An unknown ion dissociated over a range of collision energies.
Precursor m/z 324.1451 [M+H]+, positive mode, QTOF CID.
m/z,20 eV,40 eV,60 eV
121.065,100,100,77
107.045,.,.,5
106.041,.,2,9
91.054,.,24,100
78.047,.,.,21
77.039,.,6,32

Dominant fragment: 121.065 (C8H9O+) at low energy, 91.054 (C7H7+) at high energy.
- Propose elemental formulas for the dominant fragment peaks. 121.065 C8H9O+, 91.054 C7H7+, 78.047 C6H6+, 77.039 C6H5+
- What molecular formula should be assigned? C16H21NO6
- Structural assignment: COc1cccc(COC(C)C(=O)N2CCOC(C(=O)O)C2)c1
